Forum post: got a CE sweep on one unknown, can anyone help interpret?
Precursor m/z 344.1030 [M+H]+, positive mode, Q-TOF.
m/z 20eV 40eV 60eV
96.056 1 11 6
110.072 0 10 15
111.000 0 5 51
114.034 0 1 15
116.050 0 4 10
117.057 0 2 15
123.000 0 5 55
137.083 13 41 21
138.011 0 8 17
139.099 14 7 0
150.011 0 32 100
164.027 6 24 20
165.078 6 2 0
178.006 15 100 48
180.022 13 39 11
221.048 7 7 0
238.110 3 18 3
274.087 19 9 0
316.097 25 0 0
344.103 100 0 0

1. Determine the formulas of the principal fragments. 139.099 C6H11N4+; 137.083 C6H9N4+; 111.000 C6H4Cl+; 110.072 C5H8N3+; 96.056 C4H6N3+
2. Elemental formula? C15H14ClN7O
3. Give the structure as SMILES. Cc1nnc2n1CCN(C(=O)c1cn(-c3ccccc3Cl)nn1)C2
